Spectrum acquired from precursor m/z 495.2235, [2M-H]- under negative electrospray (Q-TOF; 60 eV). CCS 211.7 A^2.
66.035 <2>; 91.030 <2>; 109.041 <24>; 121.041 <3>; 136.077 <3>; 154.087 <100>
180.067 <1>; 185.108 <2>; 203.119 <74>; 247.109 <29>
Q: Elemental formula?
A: C13H16N2O3
Q: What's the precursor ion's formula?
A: C26H31N4O6-
Q: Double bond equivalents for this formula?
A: 7
Q: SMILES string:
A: O=C(O)C1CC12CCN(C(=O)c1ccc[nH]1)CC2
